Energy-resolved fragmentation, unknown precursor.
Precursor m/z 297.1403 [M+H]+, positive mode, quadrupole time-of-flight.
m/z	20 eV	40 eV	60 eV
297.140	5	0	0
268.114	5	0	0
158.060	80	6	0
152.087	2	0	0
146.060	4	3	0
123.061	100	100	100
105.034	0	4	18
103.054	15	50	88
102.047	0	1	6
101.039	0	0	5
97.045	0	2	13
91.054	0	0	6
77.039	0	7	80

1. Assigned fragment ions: 158.060 C10H8NO+; 123.061 C8H8F+; 103.054 C8H7+; 97.045 C6H6F+; 77.039 C6H5+
2. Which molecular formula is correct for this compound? C18H17FN2O
3. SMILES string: Cc1cc(CNCc2ncc(-c3ccccc3)o2)ccc1F
